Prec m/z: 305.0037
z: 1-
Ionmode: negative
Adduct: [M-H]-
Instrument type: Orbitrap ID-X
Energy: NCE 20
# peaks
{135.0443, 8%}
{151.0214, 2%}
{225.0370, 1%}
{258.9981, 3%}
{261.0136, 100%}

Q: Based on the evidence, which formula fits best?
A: C15H11ClO3S
Q: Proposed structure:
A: CC(=O)c1ccc(Sc2ccc(Cl)cc2C(=O)O)cc1
Q: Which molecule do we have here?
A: 2-[(4-acetylphenyl)sulfanyl]-5-chlorobenzoic acid
